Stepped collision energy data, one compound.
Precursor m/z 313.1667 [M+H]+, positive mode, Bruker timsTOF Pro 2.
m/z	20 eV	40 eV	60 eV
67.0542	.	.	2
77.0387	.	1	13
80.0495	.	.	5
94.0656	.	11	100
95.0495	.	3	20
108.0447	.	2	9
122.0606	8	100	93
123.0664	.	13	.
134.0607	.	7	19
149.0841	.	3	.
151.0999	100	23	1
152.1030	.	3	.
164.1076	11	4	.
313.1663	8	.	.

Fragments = 164.1076 C10H14NO+; 134.0607 C8H8NO+; 122.0606 C7H8NO+; 95.0495 C6H7O+; 94.0656 C6H8N+; 77.0387 C6H5+
Formula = C17H20N4O2
Smiles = CCOc1ccccc1N(C)Cc1cc(-c2cnn(C)c2)no1
